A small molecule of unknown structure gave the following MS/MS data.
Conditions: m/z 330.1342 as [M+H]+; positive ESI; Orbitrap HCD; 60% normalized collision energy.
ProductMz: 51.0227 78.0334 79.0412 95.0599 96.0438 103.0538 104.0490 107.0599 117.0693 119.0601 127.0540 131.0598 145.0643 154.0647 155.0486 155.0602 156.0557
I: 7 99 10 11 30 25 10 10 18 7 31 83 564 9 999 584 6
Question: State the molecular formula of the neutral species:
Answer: C19H15N5O
Question: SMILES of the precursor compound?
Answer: n1nc(CNC(=O)c2cccc3ccccc23)cn1-c1cccnc1
